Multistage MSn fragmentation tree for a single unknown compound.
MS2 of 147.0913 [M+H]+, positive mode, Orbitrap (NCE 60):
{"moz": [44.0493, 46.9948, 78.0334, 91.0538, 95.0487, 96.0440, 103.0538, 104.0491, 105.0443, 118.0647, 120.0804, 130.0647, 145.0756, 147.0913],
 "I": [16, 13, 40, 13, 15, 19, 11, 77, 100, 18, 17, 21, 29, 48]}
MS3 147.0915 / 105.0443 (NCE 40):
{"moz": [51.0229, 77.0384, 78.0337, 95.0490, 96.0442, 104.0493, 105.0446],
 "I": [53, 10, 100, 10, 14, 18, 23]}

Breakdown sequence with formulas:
C9H11N2+, minus C3H6 gives C6H5N2+
Formula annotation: C9H10N2
In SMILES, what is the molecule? C1(c2cccnc2)=NCCC1
Q: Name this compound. Myosmine
